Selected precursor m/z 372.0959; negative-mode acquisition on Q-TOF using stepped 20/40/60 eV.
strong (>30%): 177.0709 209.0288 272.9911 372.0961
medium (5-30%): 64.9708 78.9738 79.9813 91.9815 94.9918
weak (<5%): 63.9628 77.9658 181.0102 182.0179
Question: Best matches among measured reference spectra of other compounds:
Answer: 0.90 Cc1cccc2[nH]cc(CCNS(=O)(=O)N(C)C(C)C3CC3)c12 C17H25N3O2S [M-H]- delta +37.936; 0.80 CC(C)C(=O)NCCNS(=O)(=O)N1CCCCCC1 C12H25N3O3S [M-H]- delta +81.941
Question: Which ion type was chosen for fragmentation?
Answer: [M-H]-
Question: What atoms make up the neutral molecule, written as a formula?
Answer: C16H21ClFN3O2S
Question: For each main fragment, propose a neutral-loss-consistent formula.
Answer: 272.9911 C10H7ClFN2O2S-, 209.0288 C10H7ClFN2-, 182.0179 C9H6ClFN-, 94.9918 H3N2O2S-, 91.9815 CH2NO2S-, 79.9813 H2NO2S-, 77.9658 NO2S-, 64.9708 HO2S-
Question: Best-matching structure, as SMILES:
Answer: O=S(=O)(NCCc1c[nH]c2cc(F)c(Cl)cc12)N1CCCCCC1
Question: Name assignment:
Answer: N-[2-(5-chloro-6-fluoro-1H-indol-3-yl)ethyl]azepane-1-sulfonamide
